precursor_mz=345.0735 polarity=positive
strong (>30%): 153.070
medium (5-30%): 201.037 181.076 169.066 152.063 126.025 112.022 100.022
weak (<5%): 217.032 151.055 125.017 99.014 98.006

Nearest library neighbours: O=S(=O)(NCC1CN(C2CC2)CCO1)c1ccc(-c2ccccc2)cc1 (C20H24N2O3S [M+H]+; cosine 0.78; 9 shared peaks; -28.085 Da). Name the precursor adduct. [M+H]+. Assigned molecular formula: C17H16N2O2S2. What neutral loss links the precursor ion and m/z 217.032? C5H8N2S. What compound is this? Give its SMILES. c1csc(CCNS(=O)(=O)c2ccc(-c3ccccc3)cc2)n1. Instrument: Bruker timsTOF Pro 2. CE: 40 eV. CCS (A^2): 183.4.
